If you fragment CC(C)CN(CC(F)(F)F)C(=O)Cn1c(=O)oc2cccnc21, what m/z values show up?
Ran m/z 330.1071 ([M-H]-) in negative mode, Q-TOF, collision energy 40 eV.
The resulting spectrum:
Ion m/z | I | assignment
---: | ---: | ---:
96.997 | 0.070 | 
119.025 | 0.051 | C6H3N2O-
135.020 | 1.000 | C6H3N2O2-
157.028 | 0.153 | 
185.023 | 0.083 | 
186.032 | 0.046 | 
191.026 | 0.161 | 
213.018 | 0.182 | 
233.025 | 0.353 | 
242.094 | 0.174 | 
290.095 | 0.158 | C14H13FN3O3-
